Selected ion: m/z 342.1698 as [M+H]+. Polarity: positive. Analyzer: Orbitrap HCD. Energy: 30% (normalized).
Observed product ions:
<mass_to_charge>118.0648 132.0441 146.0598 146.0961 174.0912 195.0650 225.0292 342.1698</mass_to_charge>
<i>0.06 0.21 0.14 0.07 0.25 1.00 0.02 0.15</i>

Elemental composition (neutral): C20H23NO4. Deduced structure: COc1cc(C(=O)N2c3ccccc3CCC2C)cc(OC)c1OC.
